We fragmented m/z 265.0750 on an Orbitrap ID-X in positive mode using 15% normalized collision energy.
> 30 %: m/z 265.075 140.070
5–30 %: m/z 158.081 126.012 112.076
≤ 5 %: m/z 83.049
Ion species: [M+H]+
MolecularFormula: C11H12N4O2S
Identify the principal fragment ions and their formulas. 126.012 C4H4N3S+, 112.076 C6H10NO+
Loss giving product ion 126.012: C7H9NO2
Key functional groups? lactam
Structure, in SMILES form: CN1CCCC(c2nc(-c3ccsn3)no2)C1=O
